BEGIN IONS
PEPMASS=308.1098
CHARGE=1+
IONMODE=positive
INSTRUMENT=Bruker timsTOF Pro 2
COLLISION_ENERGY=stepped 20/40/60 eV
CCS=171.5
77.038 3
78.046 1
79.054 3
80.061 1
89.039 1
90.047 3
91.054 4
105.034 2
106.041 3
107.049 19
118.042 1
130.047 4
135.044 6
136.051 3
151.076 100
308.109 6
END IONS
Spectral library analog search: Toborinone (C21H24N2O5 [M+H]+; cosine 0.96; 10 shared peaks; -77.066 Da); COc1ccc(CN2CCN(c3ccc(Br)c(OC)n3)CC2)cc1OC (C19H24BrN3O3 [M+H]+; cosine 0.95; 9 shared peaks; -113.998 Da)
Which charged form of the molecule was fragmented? [M+H]+
Formula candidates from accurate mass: C9H21ClF2N3O2P (-0.9 ppm), C7H17F3N5O3P (+1.3 ppm), C16H15F2NO3 (+1.7 ppm), C19H17NOS (-1.8 ppm), C8H19F2N3O5S (+3.8 ppm); 42 CHNOPSFCl formulas within 10 ppm
What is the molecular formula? C16H15F2NO3
Product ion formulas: 151.076 C9H11O2+, 136.051 C8H8O2+, 135.044 C8H7O2+, 130.047 C6H6F2N+, 107.049 C7H7O+, 106.041 C7H6O+, 91.054 C7H7+
Anyone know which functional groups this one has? amide; methoxy; benzene ring; aryl fluoride
Assigned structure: c1(OC)ccc(CC(=O)Nc2ccc(F)cc2F)cc1OC
